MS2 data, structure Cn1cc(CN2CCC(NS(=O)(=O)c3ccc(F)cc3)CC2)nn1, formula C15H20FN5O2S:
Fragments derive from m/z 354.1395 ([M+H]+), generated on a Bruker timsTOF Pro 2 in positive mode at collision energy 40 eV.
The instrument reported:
271.0916:100[C12H16FN2O2S+] 97.0768:51[C5H9N2+] 151.1239:31 111.0926:30[C6H11N2+] 158.9911:29[C6H4FO2S+] 228.0485:25[C10H11FNO2S+] 96.0812:18[C6H10N+] 84.0814:18[C5H10N+] 94.0657:14 82.0659:14[C5H8N+] 110.0969:13 95.0297:13[C6H4F+] 108.0813:10 110.0842:9 125.1079:9 123.0926:9
Ion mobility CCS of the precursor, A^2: 185.4
